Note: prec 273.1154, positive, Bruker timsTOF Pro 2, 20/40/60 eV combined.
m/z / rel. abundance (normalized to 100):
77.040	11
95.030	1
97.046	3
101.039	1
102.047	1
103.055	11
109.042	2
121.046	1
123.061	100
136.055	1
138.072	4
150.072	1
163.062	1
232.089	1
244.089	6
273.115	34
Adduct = [M+H]+
Formula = C14H13FN4O
Smiles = Cc1cc(CNc2ncnc3onc(C)c23)ccc1F
